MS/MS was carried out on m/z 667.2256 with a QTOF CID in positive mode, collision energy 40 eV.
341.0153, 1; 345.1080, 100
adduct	[2M+Na]+
formula	C16H14N6O2
rdbe	13
